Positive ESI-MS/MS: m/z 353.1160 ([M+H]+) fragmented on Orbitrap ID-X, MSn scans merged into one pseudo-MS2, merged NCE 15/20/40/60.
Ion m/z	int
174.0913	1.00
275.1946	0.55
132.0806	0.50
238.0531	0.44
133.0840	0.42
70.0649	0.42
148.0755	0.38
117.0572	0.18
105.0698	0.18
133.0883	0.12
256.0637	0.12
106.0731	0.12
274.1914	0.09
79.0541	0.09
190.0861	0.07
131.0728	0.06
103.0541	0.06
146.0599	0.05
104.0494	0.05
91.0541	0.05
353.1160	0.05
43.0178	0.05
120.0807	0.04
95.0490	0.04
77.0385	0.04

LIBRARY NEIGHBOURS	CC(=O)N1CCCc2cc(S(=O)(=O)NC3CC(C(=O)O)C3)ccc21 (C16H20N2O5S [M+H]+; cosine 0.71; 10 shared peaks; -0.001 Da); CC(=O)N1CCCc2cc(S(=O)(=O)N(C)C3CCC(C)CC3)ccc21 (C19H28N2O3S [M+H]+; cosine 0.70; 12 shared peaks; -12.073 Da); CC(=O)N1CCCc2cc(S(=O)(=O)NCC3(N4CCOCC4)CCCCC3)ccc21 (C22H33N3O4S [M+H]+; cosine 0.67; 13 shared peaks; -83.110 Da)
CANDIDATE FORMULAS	C9H15ClF2N10O (+0.1 ppm), C16H20N2O5S (-1.6 ppm), C22H15F3O (+3.5 ppm); 52 CHNOPSFCl formulas within 5 ppm
FORMULA	C16H20N2O5S
RDBE	8
GROUPS	carboxylic acid; amide; sulfonamide; benzene ring
SMILES	C=CCN(CC(=O)O)S(=O)(=O)c1ccc2c(c1)CCCN2C(C)=O
